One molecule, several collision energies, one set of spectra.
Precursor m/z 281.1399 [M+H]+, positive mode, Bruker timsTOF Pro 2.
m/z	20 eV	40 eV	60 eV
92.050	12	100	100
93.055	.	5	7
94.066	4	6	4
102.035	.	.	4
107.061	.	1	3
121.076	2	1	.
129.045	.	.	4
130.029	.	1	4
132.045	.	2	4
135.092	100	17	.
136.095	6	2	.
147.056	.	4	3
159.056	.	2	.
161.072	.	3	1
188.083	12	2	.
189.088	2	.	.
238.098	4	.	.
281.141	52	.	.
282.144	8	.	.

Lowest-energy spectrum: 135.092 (C8H11N2+) on top. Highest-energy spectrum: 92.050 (C6H6N+) on top.
Fragments: 188.083 C10H10N3O+, 135.092 C8H11N2+, 92.050 C6H6N+
Formula: C16H16N4O
Smiles: CN(Cc1cccnc1)Cc1nc2ccccc2c(=O)[nH]1
